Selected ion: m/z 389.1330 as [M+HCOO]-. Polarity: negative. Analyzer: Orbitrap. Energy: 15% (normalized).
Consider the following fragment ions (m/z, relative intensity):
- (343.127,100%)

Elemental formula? C16H19F3N2O3. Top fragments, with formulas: 343.127 C16H18F3N2O3-. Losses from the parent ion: CH2O2 (formic acid from the adduct) to 343.127. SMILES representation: CC(C)(C)OC(=O)N1CC(C(=O)Nc2cccc(C(F)(F)F)c2)C1.
